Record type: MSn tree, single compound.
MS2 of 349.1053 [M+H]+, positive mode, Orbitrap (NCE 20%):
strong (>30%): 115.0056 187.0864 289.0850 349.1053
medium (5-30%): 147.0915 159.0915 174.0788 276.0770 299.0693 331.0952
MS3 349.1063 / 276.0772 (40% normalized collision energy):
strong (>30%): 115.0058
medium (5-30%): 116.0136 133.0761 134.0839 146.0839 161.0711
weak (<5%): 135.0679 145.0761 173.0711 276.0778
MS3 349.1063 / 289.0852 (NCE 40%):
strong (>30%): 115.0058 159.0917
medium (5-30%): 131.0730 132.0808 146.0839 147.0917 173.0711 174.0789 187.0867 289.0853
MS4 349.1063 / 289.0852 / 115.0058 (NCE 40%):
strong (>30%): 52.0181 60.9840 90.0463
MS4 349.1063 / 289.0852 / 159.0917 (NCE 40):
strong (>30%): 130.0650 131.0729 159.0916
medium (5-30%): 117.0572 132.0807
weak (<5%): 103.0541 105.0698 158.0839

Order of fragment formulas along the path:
C16H18ClN4O3+, minus C2H4O2 gives C14H14ClN4O+, minus C10H10N2O gives C4H4ClN2+
C16H18ClN4O3+, minus C2H4O2 gives C14H14ClN4O+, minus C4H3ClN2O gives C10H11N2+
formula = C16H17ClN4O3
smiles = COCC(=O)N1CCc2cc(NC(=O)Cn3cc(Cl)cn3)ccc21
